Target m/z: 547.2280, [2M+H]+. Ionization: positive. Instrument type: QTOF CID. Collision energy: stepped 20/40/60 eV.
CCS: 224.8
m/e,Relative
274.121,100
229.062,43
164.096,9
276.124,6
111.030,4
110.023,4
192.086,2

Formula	C14H15N3O3
Smiles	Cc1cc(C(=O)Nc2cccc(C(=O)N(C)C)c2)no1
